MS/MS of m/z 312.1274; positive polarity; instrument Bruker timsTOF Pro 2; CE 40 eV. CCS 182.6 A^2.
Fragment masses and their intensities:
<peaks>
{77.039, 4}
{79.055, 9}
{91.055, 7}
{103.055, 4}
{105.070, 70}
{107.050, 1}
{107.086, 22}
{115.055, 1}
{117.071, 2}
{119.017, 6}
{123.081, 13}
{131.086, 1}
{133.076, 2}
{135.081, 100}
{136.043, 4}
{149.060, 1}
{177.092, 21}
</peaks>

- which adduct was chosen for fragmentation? [M+H]+
- Elemental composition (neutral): C15H21NO4S
- Which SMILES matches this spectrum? Cc1cc(OCCC(=O)NC2CCS(=O)(=O)C2)ccc1C
